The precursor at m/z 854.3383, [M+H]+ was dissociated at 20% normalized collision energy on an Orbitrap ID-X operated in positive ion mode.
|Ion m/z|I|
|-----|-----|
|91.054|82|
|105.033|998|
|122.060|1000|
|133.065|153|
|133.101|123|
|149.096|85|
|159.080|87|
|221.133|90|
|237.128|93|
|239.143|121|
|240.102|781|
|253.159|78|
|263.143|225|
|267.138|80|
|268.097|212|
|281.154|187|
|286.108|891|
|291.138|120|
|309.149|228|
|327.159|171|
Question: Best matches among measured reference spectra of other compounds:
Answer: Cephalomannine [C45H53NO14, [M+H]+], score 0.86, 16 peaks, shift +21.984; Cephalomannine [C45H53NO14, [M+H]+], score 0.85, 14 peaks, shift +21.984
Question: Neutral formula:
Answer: C47H51NO14
Question: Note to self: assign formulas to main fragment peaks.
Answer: 286.108 C16H16NO4+, 122.060 C7H8NO+, 105.033 C7H5O+
Question: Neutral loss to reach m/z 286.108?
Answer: C31H36O10
Question: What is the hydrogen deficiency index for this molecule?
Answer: 23
Question: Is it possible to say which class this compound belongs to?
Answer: Lipids and lipid-like molecules > Prenol lipids > Diterpenoids
Question: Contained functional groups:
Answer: ester; amide; ketone; alcohol; benzene ring
Question: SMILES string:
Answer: CC(=O)OC1C(=O)C2(C)C(O)CC3OCC3(OC(C)=O)C2C(OC(=O)c2ccccc2)C2(O)CC(OC(=O)C(O)C(NC(=O)c3ccccc3)c3ccccc3)C(C)=C1C2(C)C
Question: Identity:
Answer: 7-Epitaxol
Question: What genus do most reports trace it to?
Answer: Taxus
